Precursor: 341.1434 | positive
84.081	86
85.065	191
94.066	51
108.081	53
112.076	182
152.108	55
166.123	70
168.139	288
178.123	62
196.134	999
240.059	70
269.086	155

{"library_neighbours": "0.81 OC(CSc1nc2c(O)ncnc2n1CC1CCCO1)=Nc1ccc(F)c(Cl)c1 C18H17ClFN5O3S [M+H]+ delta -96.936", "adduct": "[M+H]+", "formula": "C17H22ClFN2O2", "fragments": "269.086 C13H15ClFN2O+, 240.059 C12H12ClFNO+, 196.134 C11H18NO2+, 168.139 C10H18NO+, 166.123 C10H16NO+, 112.076 C6H10NO+, 85.065 C5H9O+, 84.081 C5H10N+", "rdbe": "7", "smiles": "O=C(Nc1ccc(F)c(Cl)c1)C1CCN(CC2CCCO2)CC1", "instrument": "Bruker timsTOF Pro 2", "collision_energy": "40 eV", "ccs": "182.9"}
